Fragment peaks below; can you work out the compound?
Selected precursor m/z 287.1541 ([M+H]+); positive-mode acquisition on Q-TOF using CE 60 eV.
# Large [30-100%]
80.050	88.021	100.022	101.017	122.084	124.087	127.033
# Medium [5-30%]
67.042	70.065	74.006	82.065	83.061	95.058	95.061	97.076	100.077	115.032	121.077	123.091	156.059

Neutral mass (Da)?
286.1463
Precursor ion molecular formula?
C12H23N4O2S+
Assign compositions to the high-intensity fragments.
127.033 C5H7N2S+; 122.084 C7H10N2+; 101.017 C3H5N2S+; 97.076 C5H9N2+; 80.050 C5H6N+
m/z 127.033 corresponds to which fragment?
C5H7N2S+
Product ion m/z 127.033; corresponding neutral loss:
C7H16N2O2
Composition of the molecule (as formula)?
C12H22N4O2S
Q: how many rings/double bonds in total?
4
Q: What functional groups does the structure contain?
alcohol; methoxy; tertiary amine; aniline nitrogen; piperazine
Tentative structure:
CCc1nsc(N2CCN(CC(O)COC)CC2)n1
